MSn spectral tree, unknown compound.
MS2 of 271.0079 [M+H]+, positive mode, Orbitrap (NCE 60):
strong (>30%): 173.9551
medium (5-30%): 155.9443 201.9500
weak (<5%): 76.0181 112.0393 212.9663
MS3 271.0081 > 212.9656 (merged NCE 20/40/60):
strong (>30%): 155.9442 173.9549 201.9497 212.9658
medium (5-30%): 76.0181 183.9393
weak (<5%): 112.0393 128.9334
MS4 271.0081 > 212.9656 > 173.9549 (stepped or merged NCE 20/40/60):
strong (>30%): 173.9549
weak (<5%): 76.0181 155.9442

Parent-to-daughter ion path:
C10H12BrN2O2+ -(C3H6O)-> C7H6BrN2O+ -(C2HN)-> C5H5BrNO+
formula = C10H11BrN2O2
smiles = OCC1CN(C(=O)c2ccc(Br)cn2)C1
